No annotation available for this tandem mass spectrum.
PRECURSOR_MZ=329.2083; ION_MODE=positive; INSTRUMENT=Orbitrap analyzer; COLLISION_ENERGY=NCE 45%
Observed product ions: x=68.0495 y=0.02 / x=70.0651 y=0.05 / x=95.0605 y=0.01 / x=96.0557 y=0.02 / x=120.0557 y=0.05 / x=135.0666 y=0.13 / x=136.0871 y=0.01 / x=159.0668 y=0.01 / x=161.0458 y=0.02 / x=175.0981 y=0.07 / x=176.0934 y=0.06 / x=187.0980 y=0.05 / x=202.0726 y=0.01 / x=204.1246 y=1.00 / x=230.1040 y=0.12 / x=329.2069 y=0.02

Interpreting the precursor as [M+H]+ gives M = 329.2083 - 1.0073, i.e. 328.2010 Da.
Against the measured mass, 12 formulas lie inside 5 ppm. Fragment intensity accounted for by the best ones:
C17H24N6O -0.4 ppm, 100%
C17H32N2S2 +1.0 ppm, 14%
C9H28N8O3S +1.6 ppm, 14%
C14H25FN6O2 -3.9 ppm, 18%
Fragment-based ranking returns C17H24N6O; error = -0.4 ppm, RDBE = 9.
Major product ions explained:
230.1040 C11H12N5O+, loss of C6H13N
204.1246 C10H14N5+, loss of C7H11NO
187.0980 C10H11N4+, loss of C7H14N2O
176.0934 C8H10N5+, loss of C9H15NO
175.0981 C9H11N4+, loss of C8H14N2O
135.0666 C6H7N4+, loss of C11H18N2O
70.0651 C4H8N+, loss of C13H17N5O; pyrrolinium (proline/pyrrolidine immonium)
Which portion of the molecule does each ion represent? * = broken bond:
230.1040 *C(=O)N1CCC(Nc2ccc3nccn3n2)C1
204.1246 *N1CCC(Nc2ccc3nccn3n2)C1
187.0980 *CCC(C*)Nc1ccc2nccn2n1
135.0666 *Nc1ccc2nccn2n1
Correct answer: CC1CCCC1NC(=O)N1CCC(Nc2ccc3nccn3n2)C1 with formula C17H24N6O
